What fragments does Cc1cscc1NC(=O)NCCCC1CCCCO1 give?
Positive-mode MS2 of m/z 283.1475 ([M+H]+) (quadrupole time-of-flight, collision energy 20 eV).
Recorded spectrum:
abundant (> 30 %): 114.038 [C5H8NS+] 170.118 [C9H16NO2+]
less abundant (5–30 %): 127.112 [C8H15O+] 283.148 [C14H23N2O2S+] 152.108 [C9H14NO+] 144.139 [C8H18NO+]
low abundance (≤ 5 %): 109.102 [C8H13+] 140.017 [C6H6NOS+]
